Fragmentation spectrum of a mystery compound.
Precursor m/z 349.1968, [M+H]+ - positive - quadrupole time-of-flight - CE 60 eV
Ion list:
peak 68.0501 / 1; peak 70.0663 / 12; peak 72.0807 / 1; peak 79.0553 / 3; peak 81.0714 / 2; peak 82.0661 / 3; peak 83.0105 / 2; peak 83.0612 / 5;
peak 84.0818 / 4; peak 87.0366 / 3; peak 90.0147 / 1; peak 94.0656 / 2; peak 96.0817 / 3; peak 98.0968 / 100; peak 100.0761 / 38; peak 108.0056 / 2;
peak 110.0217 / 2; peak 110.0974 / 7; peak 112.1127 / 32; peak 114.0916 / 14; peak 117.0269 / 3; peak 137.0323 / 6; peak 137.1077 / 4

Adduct [M+H]+ -> M = 349.1968 - 1.0073 = 348.1895 Da
formula_candidates=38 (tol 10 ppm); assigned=C14H23F3N6O; error=+2.8 ppm; rdbe=5
So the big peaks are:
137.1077 C8H13N2+, loss of C6H11F3N4O
114.0916 C6H12NO+, loss of C8H12F3N5
112.1127 C7H14N+, loss of C7H10F3N5O
110.0974 C7H12N+, loss of C7H12F3N5O
100.0761 C5H10NO+, loss of C9H14F3N5; methylene-morpholinium
98.0968 C6H12N+, loss of C8H12F3N5O
96.0817 C6H10N+, loss of C8H14F3N5O
84.0818 C5H10N+, loss of C9H14F3N5O; tetrahydropyridinium (piperidine type)
70.0663 C4H8N+, loss of C10H16F3N5O
Matched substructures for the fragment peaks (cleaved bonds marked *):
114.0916 *C(*)CN1CCOCC1
112.1127 *CC1CCCCN1C*
110.0974 *CC1CCCCN1C*
100.0761 *CN1CCOCC1
Annotation: FC(F)(F)Cn1nnnc1CN1CCCCC1CN1CCOCC1, C14H23F3N6O
